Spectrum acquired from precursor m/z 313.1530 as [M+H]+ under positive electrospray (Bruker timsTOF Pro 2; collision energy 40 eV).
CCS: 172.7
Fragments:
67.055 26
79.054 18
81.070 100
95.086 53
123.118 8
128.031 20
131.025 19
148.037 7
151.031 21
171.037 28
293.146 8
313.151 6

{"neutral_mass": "312.1449", "formula": "C16H19F3N2O", "rdbe": "7", "smiles": "O=C(NCCC1CC2CCC1C2)c1cccnc1C(F)(F)F", "name": "N-(2-{bicyclo[2.2.1]heptan-2-yl}ethyl)-2-(trifluoromethyl)pyridine-3-carboxamide"}
